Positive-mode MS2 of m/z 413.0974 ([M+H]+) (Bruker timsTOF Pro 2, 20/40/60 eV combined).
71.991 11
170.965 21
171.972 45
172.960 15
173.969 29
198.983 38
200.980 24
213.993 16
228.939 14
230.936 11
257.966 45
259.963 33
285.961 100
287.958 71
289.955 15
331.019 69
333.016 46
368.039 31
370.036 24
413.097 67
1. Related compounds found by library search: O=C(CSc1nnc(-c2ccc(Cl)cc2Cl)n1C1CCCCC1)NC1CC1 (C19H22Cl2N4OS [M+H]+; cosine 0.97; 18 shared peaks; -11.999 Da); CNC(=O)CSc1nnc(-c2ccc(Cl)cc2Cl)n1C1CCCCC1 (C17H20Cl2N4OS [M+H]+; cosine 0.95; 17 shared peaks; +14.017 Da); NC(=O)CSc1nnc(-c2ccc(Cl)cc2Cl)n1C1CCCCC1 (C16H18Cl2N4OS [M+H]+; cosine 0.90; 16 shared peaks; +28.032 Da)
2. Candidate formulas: C18H22Cl2N4OS (+2.4 ppm), C13H24F3O7PS (-7.6 ppm), C13H24ClF3N2O3S2 (+7.8 ppm), C17H18F5O4P (+9.3 ppm), C17H20N2O8S (-9.5 ppm); 251 CHNOPSFCl formulas within 10 ppm
3. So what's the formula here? C18H22Cl2N4OS
4. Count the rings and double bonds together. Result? 9
5. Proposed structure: CCNC(=O)CSc1nnc(-c2ccc(Cl)cc2Cl)n1C1CCCCC1
